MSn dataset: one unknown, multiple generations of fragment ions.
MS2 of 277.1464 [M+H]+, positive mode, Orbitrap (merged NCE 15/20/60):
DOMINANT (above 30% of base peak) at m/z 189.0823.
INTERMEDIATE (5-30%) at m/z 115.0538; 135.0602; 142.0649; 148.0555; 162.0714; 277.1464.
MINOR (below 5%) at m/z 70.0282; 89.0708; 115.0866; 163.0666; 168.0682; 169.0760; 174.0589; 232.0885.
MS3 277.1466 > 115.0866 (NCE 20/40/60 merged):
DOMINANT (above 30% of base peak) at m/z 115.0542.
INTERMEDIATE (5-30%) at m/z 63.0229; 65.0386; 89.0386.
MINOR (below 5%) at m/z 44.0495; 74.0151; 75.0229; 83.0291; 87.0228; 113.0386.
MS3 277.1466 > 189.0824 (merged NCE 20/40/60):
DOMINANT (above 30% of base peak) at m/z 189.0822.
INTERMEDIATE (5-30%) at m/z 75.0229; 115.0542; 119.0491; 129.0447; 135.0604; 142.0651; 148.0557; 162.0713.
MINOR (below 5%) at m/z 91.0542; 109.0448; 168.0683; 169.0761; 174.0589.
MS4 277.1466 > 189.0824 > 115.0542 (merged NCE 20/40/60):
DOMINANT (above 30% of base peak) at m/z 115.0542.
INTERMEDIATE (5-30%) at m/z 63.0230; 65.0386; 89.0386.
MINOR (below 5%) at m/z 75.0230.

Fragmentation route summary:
C14H18FN4O+ -(C9H7FN2)-> C5H11N2O+
C14H18FN4O+ -(C3H8N2O)-> C11H10FN2+
So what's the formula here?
C14H17FN4O
SMILES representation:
CCNC(=O)NC(C)c1ccc(-n2cccn2)c(F)c1
